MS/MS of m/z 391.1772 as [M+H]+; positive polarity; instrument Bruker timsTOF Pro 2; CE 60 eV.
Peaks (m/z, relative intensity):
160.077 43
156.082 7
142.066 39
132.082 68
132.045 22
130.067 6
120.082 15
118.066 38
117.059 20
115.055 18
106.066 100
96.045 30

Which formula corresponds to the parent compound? C22H22N4O3
In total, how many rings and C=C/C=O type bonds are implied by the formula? 14
What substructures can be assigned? amide, imide, aniline nitrogen, urea, benzene ring
Q: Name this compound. N-{2-[(2,3-dihydro-1H-indol-1-yl)methyl]phenyl}-6,8-dioxo-5,7-diazaspiro[3.4]octane-2-carboxamide
Predicted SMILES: O=C1NC(=O)C2(CC(C(=O)Nc3ccccc3CN3CCc4ccccc43)C2)N1
